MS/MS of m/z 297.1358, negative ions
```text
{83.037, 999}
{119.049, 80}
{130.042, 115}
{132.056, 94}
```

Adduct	[M-H]-
Candidate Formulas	C16H18N4O2 (+0.3 ppm), C16H26OS2 (+1.9 ppm), C11H21F3N4S (-2.8 ppm); 30 CHNOPSFCl formulas within 10 ppm
Formula	C16H18N4O2
Fragments	119.049 C8H7O-, 83.037 C2H3N4-
Smiles	C1COc2ccccc2C1(C)C(=O)Nc1nncn1C1CC1
Instrument	Bruker timsTOF Pro 2
Collision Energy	60 eV
Ccs	169.7
